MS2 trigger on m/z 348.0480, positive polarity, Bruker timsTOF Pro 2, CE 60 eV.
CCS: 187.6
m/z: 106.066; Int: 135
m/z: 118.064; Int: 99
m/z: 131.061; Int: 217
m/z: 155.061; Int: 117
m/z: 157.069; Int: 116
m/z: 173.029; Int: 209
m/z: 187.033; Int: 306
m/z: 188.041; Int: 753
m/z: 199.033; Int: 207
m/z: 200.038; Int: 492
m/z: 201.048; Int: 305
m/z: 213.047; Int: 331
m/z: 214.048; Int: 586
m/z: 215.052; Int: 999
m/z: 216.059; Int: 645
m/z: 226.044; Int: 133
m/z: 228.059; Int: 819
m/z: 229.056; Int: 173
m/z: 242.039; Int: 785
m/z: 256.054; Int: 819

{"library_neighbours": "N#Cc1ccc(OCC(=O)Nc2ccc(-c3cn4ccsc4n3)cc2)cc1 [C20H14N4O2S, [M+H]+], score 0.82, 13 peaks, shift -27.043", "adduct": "[M+H]+", "neutral_mass": "347.0398", "candidate_formulas": "C23H9NOS (+0.7 ppm), C15H13N3O3S2 (+2.6 ppm), C7H14F4NO8P (+4.1 ppm), C11H17F3NO2PS2 (+4.8 ppm), C10H18ClNO8S (-9.9 ppm); 113 CHNOPSFCl formulas within 10 ppm", "formula": "C15H13N3O3S2", "fragments": "256.054 C13H10N3OS+; 242.039 C12H8N3OS+; 228.059 C12H10N3S+; 216.059 C11H10N3S+; 201.048 C11H9N2S+", "smiles": "O=C(O)CSCC(=O)Nc1ccc(-c2cn3ccsc3n2)cc1"}
